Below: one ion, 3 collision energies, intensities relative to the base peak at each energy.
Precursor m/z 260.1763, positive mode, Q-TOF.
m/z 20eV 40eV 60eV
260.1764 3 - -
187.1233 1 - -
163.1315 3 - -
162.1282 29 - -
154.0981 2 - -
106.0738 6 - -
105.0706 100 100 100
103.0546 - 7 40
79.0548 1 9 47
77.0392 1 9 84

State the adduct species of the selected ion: [M+H]+
MS2 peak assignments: 162.1282 C11H16N+; 105.0706 C8H9+; 103.0546 C8H7+; 79.0548 C6H7+; 77.0392 C6H5+
Molecular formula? C15H21N3O
Which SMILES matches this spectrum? o1nc(CN(CC)Cc2ccccc2C)nc1CC
